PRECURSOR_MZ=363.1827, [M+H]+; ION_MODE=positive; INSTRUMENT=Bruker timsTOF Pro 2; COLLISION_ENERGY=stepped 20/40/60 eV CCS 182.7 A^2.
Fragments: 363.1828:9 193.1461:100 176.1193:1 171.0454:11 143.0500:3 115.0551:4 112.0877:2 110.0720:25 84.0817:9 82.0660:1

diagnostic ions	84.0817 = tetrahydropyridinium (piperidine type)
formula	C21H22N4O2
rdbe	13
groups	amide; phenol; aniline nitrogen; benzene ring; piperidine
smiles	CN(c1cccnn1)C1CCN(C(=O)c2ccc3ccccc3c2O)CC1
name	2-{4-[methyl(pyridazin-3-yl)amino]piperidine-1-carbonyl}naphthalen-1-ol
